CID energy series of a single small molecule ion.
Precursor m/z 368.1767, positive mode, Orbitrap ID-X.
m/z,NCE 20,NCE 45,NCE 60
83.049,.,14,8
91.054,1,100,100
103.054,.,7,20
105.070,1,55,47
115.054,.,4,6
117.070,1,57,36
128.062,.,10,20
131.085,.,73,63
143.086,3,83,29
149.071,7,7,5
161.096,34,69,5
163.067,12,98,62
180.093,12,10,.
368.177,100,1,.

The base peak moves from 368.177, C21H23FN3O2+, at the lowest energy to 91.054, C7H7+, at the highest.
ADDUCT	[M+H]+
FRAGMENTS	180.093 C9H11FN3+; 163.067 C9H8FN2+; 161.096 C11H13O+; 143.086 C11H11+; 131.085 C10H11+; 117.070 C9H9+; 105.070 C8H9+; 103.054 C8H7+
FORMULA	C21H22FN3O2
SMILES	Cn1c(CNC(=O)C2(c3ccccc3)CCOCC2)nc2cc(F)ccc21
